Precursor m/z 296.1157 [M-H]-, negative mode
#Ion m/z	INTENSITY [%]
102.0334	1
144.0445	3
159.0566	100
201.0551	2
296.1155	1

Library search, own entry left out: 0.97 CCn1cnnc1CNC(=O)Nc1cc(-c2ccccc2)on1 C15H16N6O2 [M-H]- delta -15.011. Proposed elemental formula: C15H15N5O2. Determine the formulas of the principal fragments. 159.0566 C9H7N2O-, 144.0445 C9H6NO-. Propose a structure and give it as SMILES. Cn1ccnc1CNC(=O)Nc1cc(-c2ccccc2)on1. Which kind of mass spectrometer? Bruker timsTOF Pro 2. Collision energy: stepped 20/40/60 eV. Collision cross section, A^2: 176.1.
